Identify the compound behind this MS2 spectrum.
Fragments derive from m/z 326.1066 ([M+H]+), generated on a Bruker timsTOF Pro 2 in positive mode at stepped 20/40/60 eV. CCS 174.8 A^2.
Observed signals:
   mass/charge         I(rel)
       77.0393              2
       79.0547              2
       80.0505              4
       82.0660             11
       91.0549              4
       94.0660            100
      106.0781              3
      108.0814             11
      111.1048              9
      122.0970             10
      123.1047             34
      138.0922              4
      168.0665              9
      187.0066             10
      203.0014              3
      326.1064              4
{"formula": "C15H19NO5S", "smiles": "COC(=O)c1cc(S(=O)(=O)NC2C3C4CCC(C4)C23)c(C)o1"}
